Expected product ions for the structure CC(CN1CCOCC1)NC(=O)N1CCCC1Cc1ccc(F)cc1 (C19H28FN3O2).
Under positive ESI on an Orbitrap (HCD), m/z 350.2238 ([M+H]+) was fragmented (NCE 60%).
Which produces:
major [above 30% of base peak]: [58.065 [C3H8N+] 109.044 [C7H6F+] 128.107 [C7H14NO+] 171.113 [C8H15N2O2+] 263.155 [C15H20FN2O+]]
